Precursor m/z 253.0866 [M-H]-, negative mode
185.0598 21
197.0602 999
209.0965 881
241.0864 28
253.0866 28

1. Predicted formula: C16H14O3
2. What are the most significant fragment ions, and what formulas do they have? 209.0965 C15H13O-
3. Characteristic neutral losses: CO2 (carbon dioxide) to 209.0965
4. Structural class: Benzophenones
5. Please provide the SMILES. CC(C(=O)O)c1cccc(C(=O)c2ccccc2)c1
6. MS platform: Orbitrap ID-X
7. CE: NCE 15
